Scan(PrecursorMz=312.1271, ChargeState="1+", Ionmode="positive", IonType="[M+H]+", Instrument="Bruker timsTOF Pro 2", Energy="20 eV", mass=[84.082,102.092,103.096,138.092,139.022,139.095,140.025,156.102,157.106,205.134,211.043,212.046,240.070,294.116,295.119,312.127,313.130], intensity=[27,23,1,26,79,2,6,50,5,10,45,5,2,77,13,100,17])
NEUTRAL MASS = 311.1191
PRECURSOR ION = C15H22NO4S+
FRAGMENTS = 294.116 C15H20NO3S+, 156.102 C8H14NO2+, 139.022 C7H7OS+
NEUTRAL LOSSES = H2O (water) to 294.116
DIAGNOSTIC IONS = 84.082 = tetrahydropyridinium (piperidine type)
FORMULA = C15H21NO4S
RDBE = 6
GROUPS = amide, alcohol, benzene ring, piperidine
SMILES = Cc1ccc(S(=O)(=O)CCC(=O)N2CCC(O)CC2)cc1
